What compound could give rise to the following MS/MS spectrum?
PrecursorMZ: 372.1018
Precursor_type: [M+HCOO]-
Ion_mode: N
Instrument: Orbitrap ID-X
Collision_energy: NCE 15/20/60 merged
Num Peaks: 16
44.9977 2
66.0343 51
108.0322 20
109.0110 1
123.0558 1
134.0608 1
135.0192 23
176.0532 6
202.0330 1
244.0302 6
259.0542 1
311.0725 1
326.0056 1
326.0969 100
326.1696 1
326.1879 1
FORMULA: C17H17N3O2S
SMILES: c1ccn(C(CC(=O)Nc2ccc(OC)nc2)c2ccsc2)c1
